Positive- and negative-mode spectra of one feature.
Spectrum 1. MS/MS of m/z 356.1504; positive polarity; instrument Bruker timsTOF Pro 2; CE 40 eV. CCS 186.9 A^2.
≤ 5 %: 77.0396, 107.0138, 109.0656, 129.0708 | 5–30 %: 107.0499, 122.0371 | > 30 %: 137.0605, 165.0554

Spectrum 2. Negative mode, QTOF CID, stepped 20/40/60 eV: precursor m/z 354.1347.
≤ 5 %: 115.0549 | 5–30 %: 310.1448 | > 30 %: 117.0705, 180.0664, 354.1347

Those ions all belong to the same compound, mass 355.1431 from 356.1504 as [M+H]+, 355.1420 from 354.1347 as [M-H]-.
FORMULA	C20H21NO5
FRAGMENTS	from the [M-H]- precursor, 310.1448 C19H20NO3-; 180.0664 C9H10NO3-; 117.0705 C9H9-; 115.0549 C9H7-
SMILES	COc1cc(OC)cc(C(=O)N2CC(C(=O)O)C(c3ccccc3)C2)c1
